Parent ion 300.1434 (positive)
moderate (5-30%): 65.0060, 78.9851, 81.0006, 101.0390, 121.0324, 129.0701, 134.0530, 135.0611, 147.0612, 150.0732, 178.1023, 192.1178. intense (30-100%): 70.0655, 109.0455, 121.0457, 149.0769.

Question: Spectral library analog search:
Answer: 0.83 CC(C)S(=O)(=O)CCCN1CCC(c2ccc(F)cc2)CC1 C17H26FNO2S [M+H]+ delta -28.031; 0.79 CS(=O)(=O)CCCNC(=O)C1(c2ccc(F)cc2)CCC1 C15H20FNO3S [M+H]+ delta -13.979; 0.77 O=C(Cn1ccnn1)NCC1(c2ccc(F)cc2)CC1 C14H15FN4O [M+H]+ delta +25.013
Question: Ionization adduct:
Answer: [M+H]+
Question: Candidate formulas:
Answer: C8H22N5O5P (+0.9 ppm), C13H16F3N5 (+1.1 ppm), C15H22FNO2S (+2.0 ppm), C10H23ClFN5S (+4.9 ppm), C10H25N3O3S2 (+8.0 ppm); 22 CHNOPSFCl formulas within 10 ppm
Question: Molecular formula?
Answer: C15H22FNO2S
Question: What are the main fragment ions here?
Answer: 149.0769 C10H10F+; 121.0457 C8H6F+; 109.0455 C7H6F+; 78.9851 CH3O2S+; 70.0655 C4H8N+
Question: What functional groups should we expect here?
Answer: sulfone; tertiary amine; benzene ring; piperidine; aryl fluoride
Question: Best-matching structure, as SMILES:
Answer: CS(=O)(=O)CCCN1CCC(c2ccc(F)cc2)CC1
Question: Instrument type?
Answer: Bruker timsTOF Pro 2
Question: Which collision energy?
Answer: 60 eV
Question: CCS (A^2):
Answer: 169.2
